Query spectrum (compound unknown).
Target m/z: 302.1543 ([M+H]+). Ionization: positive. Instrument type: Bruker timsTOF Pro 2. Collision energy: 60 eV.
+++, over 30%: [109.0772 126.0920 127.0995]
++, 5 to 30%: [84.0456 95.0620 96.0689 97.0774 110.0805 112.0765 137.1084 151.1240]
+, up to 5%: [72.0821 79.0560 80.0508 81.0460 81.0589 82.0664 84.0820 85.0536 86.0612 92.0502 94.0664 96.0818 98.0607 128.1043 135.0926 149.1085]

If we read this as [M+H]+, the neutral should be 302.1543 - 1.0073 = 301.1470 Da.
10 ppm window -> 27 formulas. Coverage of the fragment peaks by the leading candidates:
C11H17F2N7O +2.5 ppm, 98%
C13H23N3O3S +3.4 ppm, 98%
C14H16FN7 +6.3 ppm, 95%
C10H19N7O4 -9.4 ppm, 98%
Fragment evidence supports C13H23N3O3S and C10H19N7O4 equally; accepted formula C13H23N3O3S at +3.4 ppm with RDBE 4.
What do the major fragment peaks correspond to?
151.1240 C9H15N2+, loss of C4H9NO3S
137.1084 C8H13N2+, loss of C5H11NO3S
127.0995 C7H13NO+, loss of C6H11N2O2S
126.0920 C7H12NO+, loss of C6H12N2O2S
109.0772 C6H9N2+, loss of C7H15NO3S
97.0774 C5H9N2+, loss of C8H15NO3S
95.0620 C5H7N2+, loss of C8H17NO3S
Output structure Cc1cc(C)n(CC(C)CNC(=O)C(C)S(C)(=O)=O)n1, formula C13H23N3O3S.
